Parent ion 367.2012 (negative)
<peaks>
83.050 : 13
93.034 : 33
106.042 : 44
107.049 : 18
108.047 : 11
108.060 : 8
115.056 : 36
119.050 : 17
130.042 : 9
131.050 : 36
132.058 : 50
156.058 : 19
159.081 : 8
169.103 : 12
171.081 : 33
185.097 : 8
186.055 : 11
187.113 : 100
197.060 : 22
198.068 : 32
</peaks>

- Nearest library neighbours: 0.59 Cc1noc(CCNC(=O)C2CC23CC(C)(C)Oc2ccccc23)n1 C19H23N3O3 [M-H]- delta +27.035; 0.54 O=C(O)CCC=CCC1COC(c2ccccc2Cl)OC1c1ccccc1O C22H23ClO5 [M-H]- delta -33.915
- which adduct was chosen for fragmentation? [M-H]-
- Proposed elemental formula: C22H28N2O3
- Main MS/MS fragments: 187.113 C13H15O-; 132.058 C9H8O-; 106.042 C7H6O-
- Candidate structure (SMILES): Cc1noc(C)c1C(C)CNC(=O)C1CC12CC(C)(C)Oc1ccccc12
- Instrument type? Bruker timsTOF Pro 2
- Energy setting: 60 eV
- CCS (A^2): 194.3
